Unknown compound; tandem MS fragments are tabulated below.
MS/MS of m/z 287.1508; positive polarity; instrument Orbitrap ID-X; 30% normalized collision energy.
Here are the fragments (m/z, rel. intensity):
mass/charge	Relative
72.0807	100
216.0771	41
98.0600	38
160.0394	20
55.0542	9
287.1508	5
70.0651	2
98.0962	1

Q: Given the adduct [M+H]+, what is the neutral mass? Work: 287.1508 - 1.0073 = 286.1435 Da.
For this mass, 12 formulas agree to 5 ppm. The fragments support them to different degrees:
C8H18N10S -0.5 ppm, 82%
C7H20ClFN8O +0.9 ppm, 82%
C10H21F3N4S -1.3 ppm, 73%
C15H18N4O2 +1.9 ppm, 100%
The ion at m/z 98.0600 discriminates the candidates: C15H18N4O2 gives C5H8NO+, while C8H18N10S offers no subformula.
C15H18N4O2 explains the most fragment signal, so it is taken as the formula (+1.9 ppm, 9 rings plus double bonds).
Top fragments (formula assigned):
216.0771 C11H10N3O2+, loss of pyrrolidine (C4H9N)
98.0600 C5H8NO+, loss of C10H11N3O
72.0807 C4H10N+, loss of C11H9N3O2
55.0542 C4H7+, loss of C11H12N4O2
Explained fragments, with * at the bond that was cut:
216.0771 *C(=O)Nc1cc(-c2nc(C)no2)ccc1C
98.0600 *C(=O)N1CCCC1
72.0807 *N1CCCC1
55.0542 *CCCC*
The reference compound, Cc1noc(-c2ccc(C)c(NC(=O)N3CCCC3)c2)n1, has the formula C15H18N4O2.
